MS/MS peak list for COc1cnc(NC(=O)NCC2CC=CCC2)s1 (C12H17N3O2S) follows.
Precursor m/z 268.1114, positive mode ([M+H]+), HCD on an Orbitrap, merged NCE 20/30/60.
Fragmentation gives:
60.9978 (0.05);
88.0086 (0.27) (C2H4N2S+);
89.0052 (0.06);
112.1117 (0.03) (C7H14N+);
116.0035 (0.46) (C3H4N2OS+);
131.0271 (1.00) (C4H7N2OS+);
157.0064 (0.05) (C5H5N2O2S+);
268.1116 (0.12) (C12H18N3O2S+)
